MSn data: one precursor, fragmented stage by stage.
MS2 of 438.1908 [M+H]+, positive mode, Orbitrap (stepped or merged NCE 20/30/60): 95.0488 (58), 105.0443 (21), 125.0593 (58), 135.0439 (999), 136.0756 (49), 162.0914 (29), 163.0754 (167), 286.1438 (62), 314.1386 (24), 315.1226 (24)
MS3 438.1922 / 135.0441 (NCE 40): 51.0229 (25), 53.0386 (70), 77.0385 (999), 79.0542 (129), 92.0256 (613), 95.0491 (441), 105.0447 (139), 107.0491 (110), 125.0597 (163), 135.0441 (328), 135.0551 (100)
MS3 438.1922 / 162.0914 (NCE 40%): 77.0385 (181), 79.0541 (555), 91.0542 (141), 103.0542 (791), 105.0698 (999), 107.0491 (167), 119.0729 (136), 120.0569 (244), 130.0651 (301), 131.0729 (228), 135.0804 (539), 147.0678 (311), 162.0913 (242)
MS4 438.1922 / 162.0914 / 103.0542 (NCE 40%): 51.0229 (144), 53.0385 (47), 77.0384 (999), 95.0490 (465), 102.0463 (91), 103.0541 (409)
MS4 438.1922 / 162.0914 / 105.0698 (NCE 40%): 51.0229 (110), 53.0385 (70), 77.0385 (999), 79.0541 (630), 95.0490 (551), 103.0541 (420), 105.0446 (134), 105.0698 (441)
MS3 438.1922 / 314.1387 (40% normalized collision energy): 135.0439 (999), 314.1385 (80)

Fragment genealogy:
C25H28NO6+, minus C17H21NO4 gives C8H7O2+
C25H28NO6+, minus C15H16O5 gives C10H12NO+, minus C2H5NO gives C8H7+
C25H28NO6+, minus C15H16O5 gives C10H12NO+, minus C2H3NO gives C8H9+
C25H28NO6+, minus C7H8O2 gives C18H20NO4+
1. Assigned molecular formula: C25H27NO6
2. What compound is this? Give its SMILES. COc1ccc(OCC(O)CN(C(=O)c2ccc(OC)cc2)c2ccc(OC)cc2)cc1
